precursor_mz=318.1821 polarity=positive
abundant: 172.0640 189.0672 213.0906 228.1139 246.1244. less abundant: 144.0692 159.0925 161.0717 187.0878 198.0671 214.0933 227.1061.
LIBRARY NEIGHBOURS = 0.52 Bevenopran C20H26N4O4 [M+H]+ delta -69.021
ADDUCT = [M+H]+
NEUTRAL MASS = 317.1739
FORMULA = C17H23N3O3
PRECURSOR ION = C17H24N3O3+
RDBE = 8
NAME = N-(3-ethoxycyclobutyl)-2-(hydroxymethyl)-N,1-dimethyl-1H-1,3-benzodiazole-5-carboxamide
SMILES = CCOC1CC(N(C)C(=O)c2ccc3c(c2)nc(CO)n3C)C1
INSTRUMENT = Bruker timsTOF Pro 2
COLLISION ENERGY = 40 eV
CCS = 188.4
